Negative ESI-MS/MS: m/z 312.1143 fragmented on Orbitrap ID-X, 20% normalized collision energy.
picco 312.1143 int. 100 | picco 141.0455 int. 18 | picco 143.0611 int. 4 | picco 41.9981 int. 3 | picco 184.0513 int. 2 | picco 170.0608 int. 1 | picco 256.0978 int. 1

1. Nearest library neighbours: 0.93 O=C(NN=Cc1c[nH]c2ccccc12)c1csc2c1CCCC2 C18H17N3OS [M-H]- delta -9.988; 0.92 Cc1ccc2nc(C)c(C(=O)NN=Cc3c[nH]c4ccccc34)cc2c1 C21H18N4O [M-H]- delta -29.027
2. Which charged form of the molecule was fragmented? [M-H]-
3. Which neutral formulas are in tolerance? C20H15N3O (+0.2 ppm), C12H16F5N3O (+0.7 ppm), C12H25ClNO4P (+1.9 ppm); 19 CHNOPSFCl formulas within 5 ppm
4. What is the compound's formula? C20H15N3O
5. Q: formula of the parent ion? C20H14N3O-
6. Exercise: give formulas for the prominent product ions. 143.0611 C9H7N2-, 141.0455 C9H5N2-
7. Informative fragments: 41.9981 = cyanate
8. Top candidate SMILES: O=C(NN=Cc1c[nH]c2ccccc12)c1cccc2ccccc12
